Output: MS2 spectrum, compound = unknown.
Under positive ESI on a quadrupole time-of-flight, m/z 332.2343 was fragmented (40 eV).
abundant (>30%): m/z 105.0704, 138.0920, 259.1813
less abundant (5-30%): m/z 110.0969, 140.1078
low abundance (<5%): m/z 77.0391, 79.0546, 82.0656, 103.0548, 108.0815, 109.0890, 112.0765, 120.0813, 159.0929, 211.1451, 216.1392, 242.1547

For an [M+H]+ ion, the uncharged species has mass 332.2343 - 1.0073 = 331.2270 Da.
The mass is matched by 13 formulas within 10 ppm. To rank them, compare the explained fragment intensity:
C19H29N3O2 +3.2 ppm, 99%
C12H26FN9O +7.8 ppm, 98%
C9H27F2N9O2 +4.4 ppm, 40%
C16H30FN3O3 -0.3 ppm, 39%
C17H34NO3P -1.8 ppm, 39%
Result: C19H29N3O2 (+3.2 ppm, RDBE 7). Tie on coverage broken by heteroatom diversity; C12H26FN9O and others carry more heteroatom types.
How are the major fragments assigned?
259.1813 C16H23N2O+, loss of C3H7NO
140.1078 C8H14NO+, loss of C11H16N2O
138.0920 C8H12NO+, loss of C11H18N2O
110.0969 C7H12N+, loss of C12H18N2O2
105.0704 C8H9+, loss of C11H21N3O2
Structure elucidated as c1(C)ccc(CNC(=O)C2CCN(C(C)C(=O)N(C)C)CC2)cc1; its formula is C19H29N3O2.
The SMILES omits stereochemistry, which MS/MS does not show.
